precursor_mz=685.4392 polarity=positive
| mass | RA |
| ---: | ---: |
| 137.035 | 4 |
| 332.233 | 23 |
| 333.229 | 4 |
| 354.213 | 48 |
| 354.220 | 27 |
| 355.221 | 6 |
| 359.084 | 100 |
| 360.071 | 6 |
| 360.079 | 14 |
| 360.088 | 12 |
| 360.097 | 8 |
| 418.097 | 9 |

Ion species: [2M+Na]+. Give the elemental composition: C19H29N3O2. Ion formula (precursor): C38H58N6NaO4+. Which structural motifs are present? amide, morpholine, pyrazole. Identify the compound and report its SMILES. C1C(C(=O)N2CCOC(c3cnn(C)c3)C2)CCC2CCCCC12. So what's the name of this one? 4-(decahydronaphthalene-2-carbonyl)-2-(1-methyl-1H-pyrazol-4-yl)morpholine. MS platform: Bruker timsTOF Pro 2. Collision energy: 40 eV.
